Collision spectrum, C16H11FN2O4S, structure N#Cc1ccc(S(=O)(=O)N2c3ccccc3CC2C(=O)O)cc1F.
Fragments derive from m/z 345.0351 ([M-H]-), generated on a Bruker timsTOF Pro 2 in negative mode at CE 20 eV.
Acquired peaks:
'116.051': 6; '120.026': 22; '136.021': 30; '183.987': 100; '237.084': 16; '281.073': 3; '345.036': 3
